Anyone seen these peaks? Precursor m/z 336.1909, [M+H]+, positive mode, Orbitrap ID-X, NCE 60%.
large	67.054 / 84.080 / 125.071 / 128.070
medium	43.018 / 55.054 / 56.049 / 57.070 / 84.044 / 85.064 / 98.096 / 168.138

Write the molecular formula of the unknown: C17H25N3O4
Which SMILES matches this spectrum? Cc1cc(OC2CCCN(C(=O)OC3CCOCC3)C2)nc(C)n1
